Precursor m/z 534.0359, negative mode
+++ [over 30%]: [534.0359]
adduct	[M-H]-
formula	C27H22BrNO4S
groups	amide, methoxy, sulfonamide, benzene ring, aryl bromide
smiles	COc1ccc(Br)cc1S(=O)(=O)NC(=O)C=Cc1ccccc1Cc1ccc2ccccc2c1
instrument	Orbitrap ID-X
collision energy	20% (normalized)
